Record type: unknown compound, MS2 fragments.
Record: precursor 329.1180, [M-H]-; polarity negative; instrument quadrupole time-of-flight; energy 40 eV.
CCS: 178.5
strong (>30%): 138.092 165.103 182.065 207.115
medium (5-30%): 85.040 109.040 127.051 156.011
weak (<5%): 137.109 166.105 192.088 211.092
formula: C14H22N2O5S
smiles: COCC1(C(=O)O)CCN(C(=O)C2CSCN2C(C)=O)CC1
